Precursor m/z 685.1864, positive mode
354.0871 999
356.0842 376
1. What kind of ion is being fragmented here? [2M+Na]+
2. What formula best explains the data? C18H18ClNO3
3. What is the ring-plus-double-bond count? 10
4. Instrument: Bruker timsTOF Pro 2
5. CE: 20/40/60 eV combined
6. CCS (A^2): 247.5
